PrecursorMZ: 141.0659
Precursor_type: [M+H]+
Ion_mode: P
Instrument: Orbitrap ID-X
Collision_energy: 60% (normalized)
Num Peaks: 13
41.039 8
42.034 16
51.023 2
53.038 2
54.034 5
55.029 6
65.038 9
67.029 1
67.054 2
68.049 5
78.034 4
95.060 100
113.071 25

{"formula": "C6H8N2O2", "smiles": "Cc1cc(CC(=O)O)n[nH]1"}
